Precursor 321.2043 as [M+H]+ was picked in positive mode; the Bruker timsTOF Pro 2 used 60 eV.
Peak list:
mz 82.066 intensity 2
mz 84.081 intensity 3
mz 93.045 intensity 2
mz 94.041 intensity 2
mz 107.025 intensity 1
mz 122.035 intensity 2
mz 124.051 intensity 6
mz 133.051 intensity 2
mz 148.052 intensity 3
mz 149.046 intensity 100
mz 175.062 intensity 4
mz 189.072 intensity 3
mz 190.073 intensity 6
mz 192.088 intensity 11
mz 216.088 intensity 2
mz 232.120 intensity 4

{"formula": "C15H24N6O2", "smiles": "CC1CN(CC(C)(C)O)CCN1c1nc2c(cnn2C)c(=O)[nH]1"}
